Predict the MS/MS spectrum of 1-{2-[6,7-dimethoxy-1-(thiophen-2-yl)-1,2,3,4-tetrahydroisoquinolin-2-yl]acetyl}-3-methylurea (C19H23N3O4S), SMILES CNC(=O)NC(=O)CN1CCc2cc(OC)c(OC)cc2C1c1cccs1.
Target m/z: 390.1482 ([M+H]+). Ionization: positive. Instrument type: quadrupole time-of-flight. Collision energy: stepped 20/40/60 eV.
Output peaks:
97.0107   999 (C5H5S+)
176.0797   479
191.0943   191 (C11H13NO2+)
204.1020   160 (C12H14NO2+)
259.0786   269 (C15H15O2S+)
275.1028   250 (C14H15N2O4+)
359.1070   976 (C18H19N2O4S+)
390.1490   128 (C19H24N3O4S+)
